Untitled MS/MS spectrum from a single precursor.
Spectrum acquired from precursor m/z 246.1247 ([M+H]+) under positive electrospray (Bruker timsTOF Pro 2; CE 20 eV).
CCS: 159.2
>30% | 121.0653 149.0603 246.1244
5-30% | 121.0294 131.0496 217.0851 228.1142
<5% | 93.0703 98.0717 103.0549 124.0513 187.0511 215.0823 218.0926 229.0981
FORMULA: C13H15N3O2
SMILES: c1nn(C)cc1NC(=O)c1ccccc1OCC
NAME: 2-ethoxy-N-(1-methyl-1H-pyrazol-4-yl)benzamide
